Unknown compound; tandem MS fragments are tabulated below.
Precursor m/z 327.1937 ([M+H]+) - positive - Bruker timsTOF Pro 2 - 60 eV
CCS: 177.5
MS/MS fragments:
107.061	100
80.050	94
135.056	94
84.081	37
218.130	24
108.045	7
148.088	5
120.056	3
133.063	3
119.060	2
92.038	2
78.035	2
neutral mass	326.1855
precursor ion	C17H23N6O+
fragments	218.130 C12H16N3O+, 135.056 C7H7N2O+, 107.061 C6H7N2+, 84.081 C5H10N+, 80.050 C5H6N+
formula	C17H22N6O
rdbe	10
groups	amide, pyrrolidine, pyrazole
smiles	C1CC1c1n[nH]cc1C(=O)N1CCCC1Cn1cc(C2CC2)nn1
